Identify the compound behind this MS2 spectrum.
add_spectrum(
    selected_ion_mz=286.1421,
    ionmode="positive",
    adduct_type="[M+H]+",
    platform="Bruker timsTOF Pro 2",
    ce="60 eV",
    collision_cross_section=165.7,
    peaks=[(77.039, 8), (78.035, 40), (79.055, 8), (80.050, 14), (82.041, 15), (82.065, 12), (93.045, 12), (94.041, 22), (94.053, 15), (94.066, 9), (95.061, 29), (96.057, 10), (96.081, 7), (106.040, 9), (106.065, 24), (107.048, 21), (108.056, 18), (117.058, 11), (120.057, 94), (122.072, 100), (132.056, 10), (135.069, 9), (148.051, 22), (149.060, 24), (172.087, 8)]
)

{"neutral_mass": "285.1338", "formula": "C13H15N7O", "groups": "tertiary amine; pyrrolidine; pyrazole; pyrimidine", "smiles": "O=c1cc(CN2CCCC2c2ncn[nH]2)[nH]c2ccnn12"}
